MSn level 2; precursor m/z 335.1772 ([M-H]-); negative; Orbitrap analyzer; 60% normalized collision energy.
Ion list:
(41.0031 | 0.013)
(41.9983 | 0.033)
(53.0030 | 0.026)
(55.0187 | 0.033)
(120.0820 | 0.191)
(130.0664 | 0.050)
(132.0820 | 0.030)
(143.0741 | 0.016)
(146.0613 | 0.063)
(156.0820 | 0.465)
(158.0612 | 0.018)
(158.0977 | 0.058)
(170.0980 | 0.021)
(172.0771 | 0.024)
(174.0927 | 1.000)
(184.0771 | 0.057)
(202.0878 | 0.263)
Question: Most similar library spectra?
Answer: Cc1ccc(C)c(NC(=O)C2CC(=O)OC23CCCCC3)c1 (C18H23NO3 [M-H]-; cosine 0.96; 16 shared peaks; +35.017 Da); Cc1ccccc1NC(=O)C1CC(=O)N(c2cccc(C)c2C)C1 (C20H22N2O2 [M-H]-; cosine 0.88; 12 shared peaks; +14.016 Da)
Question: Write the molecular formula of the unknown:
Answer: C21H24N2O2
Question: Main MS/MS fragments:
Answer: 202.0878 C12H12NO2-; 174.0927 C11H12NO-; 156.0820 C11H10N-; 146.0613 C9H8NO-; 120.0820 C8H10N-
Question: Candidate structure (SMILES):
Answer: Cc1ccc(NC(=O)C2CC(=O)N(c3ccc(C)cc3C)C2)c(C)c1
